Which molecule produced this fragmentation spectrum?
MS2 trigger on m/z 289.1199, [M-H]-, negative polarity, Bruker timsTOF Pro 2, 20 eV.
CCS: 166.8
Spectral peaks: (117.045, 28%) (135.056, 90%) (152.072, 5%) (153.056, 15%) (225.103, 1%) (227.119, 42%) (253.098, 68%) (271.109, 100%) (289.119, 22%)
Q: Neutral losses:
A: H2O (water) to 271.109; H4O2 (two waters) to 253.098
Q: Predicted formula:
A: C15H18N2O4
Q: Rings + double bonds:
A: 8
Q: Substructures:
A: carboxylic acid; amide; benzene ring
Q: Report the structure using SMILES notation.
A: NC(=O)c1ccccc1NC(=O)CC1(C(=O)O)CCCC1
